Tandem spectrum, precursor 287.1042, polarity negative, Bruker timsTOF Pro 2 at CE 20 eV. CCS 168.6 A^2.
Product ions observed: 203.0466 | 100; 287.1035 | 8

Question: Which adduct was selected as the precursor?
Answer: [M-H]-
Question: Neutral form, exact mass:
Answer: 288.1110
Question: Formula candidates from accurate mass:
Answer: C15H16N2O4 (+1.6 ppm), C13H18F2N2OS (+2.4 ppm), C16H12N6 (-3.0 ppm), C9H18F2N2O6 (-6.3 ppm), C9H21ClN2O6 (+9.2 ppm); 38 CHNOPSFCl formulas within 10 ppm
Question: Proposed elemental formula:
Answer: C15H16N2O4
Question: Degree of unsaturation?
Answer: 9
Question: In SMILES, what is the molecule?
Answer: CN1C(=O)c2ccc(C(=O)NC3CC(C)(O)C3)cc2C1=O
